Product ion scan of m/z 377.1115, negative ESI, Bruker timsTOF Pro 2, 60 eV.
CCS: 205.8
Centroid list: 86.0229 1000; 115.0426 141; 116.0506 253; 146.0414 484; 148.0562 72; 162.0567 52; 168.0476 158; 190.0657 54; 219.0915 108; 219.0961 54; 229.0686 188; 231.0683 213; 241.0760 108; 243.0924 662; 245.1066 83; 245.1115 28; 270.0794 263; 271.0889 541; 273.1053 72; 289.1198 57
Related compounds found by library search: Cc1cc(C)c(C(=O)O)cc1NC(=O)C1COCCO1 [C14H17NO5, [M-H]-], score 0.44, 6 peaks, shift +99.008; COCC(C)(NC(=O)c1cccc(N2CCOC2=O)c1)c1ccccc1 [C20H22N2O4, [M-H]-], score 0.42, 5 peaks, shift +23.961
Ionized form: [M-H]-
Which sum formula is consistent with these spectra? C19H17F3N2O3
SMILES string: O=C(Nc1ccccc1CCC(F)(F)F)c1cccc(N2CCOC2=O)c1
